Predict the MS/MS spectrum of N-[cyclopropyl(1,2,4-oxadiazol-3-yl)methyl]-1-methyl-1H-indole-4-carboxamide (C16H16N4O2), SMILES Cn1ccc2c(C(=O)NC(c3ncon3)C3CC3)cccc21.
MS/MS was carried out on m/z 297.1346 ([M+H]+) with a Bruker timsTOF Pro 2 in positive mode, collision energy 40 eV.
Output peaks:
"m/z","relative abundance","assignment"
"77.040","3","C6H5+"
"103.055","9",""
"128.050","3","C9H6N+"
"130.065","100","C9H8N+"
"158.060","81","C10H8NO+"
CCS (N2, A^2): 265.3
